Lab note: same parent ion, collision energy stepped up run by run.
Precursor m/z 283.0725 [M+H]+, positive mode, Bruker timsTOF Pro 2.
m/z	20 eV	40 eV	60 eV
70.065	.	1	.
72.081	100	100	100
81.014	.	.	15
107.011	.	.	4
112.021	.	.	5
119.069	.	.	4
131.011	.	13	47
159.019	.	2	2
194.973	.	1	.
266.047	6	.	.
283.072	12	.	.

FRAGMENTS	131.011 C6H2F3+; 72.081 C4H10N+
FORMULA	C10H13F3N2O2S
SMILES	CC(C)(CN)NS(=O)(=O)c1cc(F)c(F)c(F)c1
